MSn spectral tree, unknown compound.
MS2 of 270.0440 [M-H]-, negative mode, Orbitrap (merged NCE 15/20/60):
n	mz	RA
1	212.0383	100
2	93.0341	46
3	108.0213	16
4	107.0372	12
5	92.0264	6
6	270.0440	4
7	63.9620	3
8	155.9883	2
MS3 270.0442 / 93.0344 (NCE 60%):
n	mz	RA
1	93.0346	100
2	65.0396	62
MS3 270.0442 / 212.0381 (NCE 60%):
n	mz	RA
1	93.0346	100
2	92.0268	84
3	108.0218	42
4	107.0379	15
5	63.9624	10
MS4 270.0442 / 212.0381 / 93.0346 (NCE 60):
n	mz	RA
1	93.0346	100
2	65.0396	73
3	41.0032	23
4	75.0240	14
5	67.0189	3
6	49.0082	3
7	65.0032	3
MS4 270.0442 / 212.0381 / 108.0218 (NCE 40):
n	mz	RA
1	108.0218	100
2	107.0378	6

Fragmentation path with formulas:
C11H12NO5S-, minus C5H7NO4S gives C6H5O-
C11H12NO5S-, minus C2H2O2 gives C9H10NO3S-, minus C3H5NO2S gives C6H5O-
{"formula": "C11H13NO5S", "smiles": "C=CCNS(=O)(=O)c1ccc(OCC(=O)O)cc1", "name": "2-{4-[(prop-2-en-1-yl)sulfamoyl]phenoxy}acetic acid"}
